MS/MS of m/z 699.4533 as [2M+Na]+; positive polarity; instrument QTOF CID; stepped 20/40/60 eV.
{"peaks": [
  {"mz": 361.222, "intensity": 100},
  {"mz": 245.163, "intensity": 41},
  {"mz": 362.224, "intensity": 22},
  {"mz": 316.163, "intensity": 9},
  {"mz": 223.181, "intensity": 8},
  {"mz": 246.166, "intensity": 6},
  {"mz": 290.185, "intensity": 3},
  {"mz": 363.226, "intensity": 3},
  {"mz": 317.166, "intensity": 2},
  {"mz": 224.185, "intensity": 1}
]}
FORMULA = C17H30N4O3
FRAGMENTS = 361.222 C17H30N4NaO3+, 316.163 C15H23N3NaO3+, 245.163 C13H22N2NaO+
NAME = 1-[2-(4-cyclohexanecarbonylpiperazin-1-yl)propanoyl]-3-ethylurea
SMILES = O=C(C1CCCCC1)N1CCN(C(C)C(=O)NC(=O)NCC)CC1
